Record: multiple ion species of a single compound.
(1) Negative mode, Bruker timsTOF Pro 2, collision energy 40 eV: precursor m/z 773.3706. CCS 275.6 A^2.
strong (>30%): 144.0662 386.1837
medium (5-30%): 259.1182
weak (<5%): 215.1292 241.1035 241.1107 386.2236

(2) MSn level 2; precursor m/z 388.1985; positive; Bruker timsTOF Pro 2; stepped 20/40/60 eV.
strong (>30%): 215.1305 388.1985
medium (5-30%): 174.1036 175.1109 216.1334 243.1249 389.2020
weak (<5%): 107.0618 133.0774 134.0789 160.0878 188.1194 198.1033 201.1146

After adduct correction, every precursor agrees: 387.1889 from 773.3706 as [2M-H]-, 387.1912 from 388.1985 as [M+H]+.
FORMULA: C19H25N5O4
FRAGMENTS: from the [2M-H]- precursor, 386.1837 C19H24N5O4-; 144.0662 C6H10NO3-
SMILES: c1(C)cc(C)nc(-n2nc(C)c(CC(=O)N3CCOC(CC(=O)O)C3)c2C)n1
